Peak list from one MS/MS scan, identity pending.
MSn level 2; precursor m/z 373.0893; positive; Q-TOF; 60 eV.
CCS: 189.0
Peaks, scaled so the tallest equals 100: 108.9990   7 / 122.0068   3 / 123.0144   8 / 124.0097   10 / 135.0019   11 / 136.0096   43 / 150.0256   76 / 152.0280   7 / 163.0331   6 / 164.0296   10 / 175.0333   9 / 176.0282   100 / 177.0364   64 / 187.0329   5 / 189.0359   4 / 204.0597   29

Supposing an [M+H]+ ion, M works out to 373.0893 - 1.0073 = 372.0820 Da.
162 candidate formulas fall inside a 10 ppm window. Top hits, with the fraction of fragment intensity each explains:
C13H14F2N6O3S +1.1 ppm, 100%
C16H16N6OS2 -1.8 ppm, 100%
C18H17ClN4OS +2.3 ppm, 100%
C18H17ClN4OS and C16H16N6OS2 explain the fragments about equally well. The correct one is C18H17ClN4OS (+2.3 ppm, RDBE 12).
With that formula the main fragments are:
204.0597 C10H10N3S+, loss of C8H8ClNO
187.0329 C10H7N2S+, loss of C8H11ClN2O
176.0282 C8H6N3S+, loss of C10H12ClNO
175.0333 C9H7N2S+, loss of C9H11ClN2O
163.0331 C8H7N2S+, loss of C10H11ClN2O
152.0280 C6H6N3S+, loss of C12H12ClNO
136.0096 C6H4N2S+, loss of C12H14ClN2O
135.0019 C6H3N2S+, loss of C12H15ClN2O
The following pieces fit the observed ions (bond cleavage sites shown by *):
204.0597 *C1CCCN1c1ncnc2sccc12
176.0282 *CCN(*)c1ncnc2sccc12
152.0280 *N(*)c1ncnc2sccc12
136.0096 *c1ncnc2sccc12
Best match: Cc1ccc(Cl)c(NC(=O)C2CCCN2c2ncnc3sccc23)c1 [C18H17ClN4OS]
